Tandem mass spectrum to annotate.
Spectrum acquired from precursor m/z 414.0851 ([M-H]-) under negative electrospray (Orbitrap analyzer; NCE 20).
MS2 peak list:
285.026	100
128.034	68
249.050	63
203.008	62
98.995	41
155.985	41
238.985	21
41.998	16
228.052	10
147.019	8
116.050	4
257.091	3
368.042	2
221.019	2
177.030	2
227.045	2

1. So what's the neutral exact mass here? 415.0935
2. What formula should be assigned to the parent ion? C20H17ClN3O5-
3. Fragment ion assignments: 285.026 C11H10ClN2O5-; 249.050 C11H9N2O5-; 203.008 C9H3N2O4-; 155.985 C6H3ClNO2-; 128.034 C5H6NO3-
4. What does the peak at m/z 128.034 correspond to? C5H6NO3-
5. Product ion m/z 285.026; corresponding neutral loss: C9H7N
6. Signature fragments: 41.998 = cyanate
7. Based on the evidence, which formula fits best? C20H18ClN3O5
8. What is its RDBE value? 13
9. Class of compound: Benzoic acids and derivatives
10. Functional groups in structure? ester, amide, nitro, benzene ring, indole, aryl chloride
11. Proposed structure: CCOC(=O)C(Cc1c[nH]c2ccccc12)NC(=O)c1ccc([N+](=O)[O-])cc1Cl
